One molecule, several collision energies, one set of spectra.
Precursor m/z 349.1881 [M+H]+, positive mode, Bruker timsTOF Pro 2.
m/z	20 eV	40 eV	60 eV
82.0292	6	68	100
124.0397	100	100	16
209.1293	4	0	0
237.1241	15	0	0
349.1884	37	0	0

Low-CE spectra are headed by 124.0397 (C6H6NO2+); high-CE spectra are headed by 82.0292 (C4H4NO+).
Question: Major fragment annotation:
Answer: 237.1241 C12H17N2O3+, 124.0397 C6H6NO2+, 82.0292 C4H4NO+
Question: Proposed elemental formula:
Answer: C17H24N4O4
Question: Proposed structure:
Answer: Cc1noc(C)c1C(=O)NC(c1nc(C(C)C)no1)C1CCOCC1
Question: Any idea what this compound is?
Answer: 3,5-dimethyl-N-[(oxan-4-yl)[3-(propan-2-yl)-1,2,4-oxadiazol-5-yl]methyl]-1,2-oxazole-4-carboxamide
